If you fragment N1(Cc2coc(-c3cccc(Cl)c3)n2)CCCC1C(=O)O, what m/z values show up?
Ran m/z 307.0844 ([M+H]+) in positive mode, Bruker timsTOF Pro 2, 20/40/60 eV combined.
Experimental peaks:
75.0242 2 "C6H3+", 101.0394 16, 102.0472 24, 129.0519 3, 137.0163 100, 164.0270 25 "C9H7ClN+", 192.0218 49 "C10H7ClNO+", 261.0798 48 "C14H14ClN2O+", 307.0849 26 "C15H16ClN2O3+"
Collision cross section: 172.4
